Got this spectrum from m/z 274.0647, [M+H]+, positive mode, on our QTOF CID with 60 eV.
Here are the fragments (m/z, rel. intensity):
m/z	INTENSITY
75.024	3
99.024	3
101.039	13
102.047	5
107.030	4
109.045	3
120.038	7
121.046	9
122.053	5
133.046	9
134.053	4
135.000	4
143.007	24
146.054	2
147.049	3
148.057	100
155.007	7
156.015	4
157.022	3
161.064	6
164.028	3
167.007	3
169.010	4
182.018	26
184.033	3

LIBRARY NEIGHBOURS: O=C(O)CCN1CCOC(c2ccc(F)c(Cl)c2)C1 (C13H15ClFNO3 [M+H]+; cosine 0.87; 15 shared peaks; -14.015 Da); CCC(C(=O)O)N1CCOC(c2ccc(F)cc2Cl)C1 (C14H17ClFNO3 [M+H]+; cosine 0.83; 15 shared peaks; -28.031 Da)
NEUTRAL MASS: 273.0568
FORMULA: C12H13ClFNO3
FRAGMENTS: 182.018 C9H6ClFN+, 148.057 C9H7FN+, 143.007 C7H5ClF+, 133.046 C9H6F+, 121.046 C8H6F+
GROUPS: carboxylic acid; tertiary amine; benzene ring; morpholine; aryl fluoride; aryl chloride
NAME: 2-[2-(3-chloro-4-fluorophenyl)morpholin-4-yl]acetic acid
SMILES: O=C(O)CN1CCOC(c2ccc(F)c(Cl)c2)C1
